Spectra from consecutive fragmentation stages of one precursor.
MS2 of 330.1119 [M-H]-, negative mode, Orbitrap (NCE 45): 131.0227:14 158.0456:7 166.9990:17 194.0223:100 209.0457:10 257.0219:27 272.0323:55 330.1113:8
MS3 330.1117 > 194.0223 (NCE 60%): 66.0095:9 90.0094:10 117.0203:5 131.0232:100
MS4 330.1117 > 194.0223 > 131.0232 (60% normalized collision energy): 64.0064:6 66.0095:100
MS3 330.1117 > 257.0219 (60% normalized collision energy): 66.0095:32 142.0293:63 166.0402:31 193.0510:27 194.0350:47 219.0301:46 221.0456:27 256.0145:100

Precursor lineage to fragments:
C16H17ClN5O- -(C4H11N)-> C12H6ClN4O-
1. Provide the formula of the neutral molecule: C16H18ClN5O
2. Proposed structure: COc1ccc(CNc2nc(Cl)nc3c2ncn3C(C)C)cc1
